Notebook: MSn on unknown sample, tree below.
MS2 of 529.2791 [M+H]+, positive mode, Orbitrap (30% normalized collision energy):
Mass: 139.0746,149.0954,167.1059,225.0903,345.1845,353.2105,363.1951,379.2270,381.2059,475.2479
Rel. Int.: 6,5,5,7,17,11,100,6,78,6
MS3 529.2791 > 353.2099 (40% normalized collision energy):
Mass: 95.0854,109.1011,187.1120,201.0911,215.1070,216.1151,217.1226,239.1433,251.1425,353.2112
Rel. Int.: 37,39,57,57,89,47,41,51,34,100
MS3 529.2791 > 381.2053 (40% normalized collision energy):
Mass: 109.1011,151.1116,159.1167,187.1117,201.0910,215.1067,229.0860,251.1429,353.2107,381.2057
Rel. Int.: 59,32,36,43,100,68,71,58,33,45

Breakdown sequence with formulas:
C30H41O8+ -(C7H12O5)-> C23H29O3+
C30H41O8+ -(C6H12O4)-> C24H29O4+
- MolecularFormula: C30H40O8
- Chemical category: Steroids and steroid derivatives
- Top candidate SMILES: CC(CC(=O)CC(C)C1CC(=O)C2(C)C3=C(C(=O)C(O)C12C)C1(C)CCC(=O)C(C)(C)C1CC3=O)C(=O)O
- Name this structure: Deacetyl ganoderic acid F
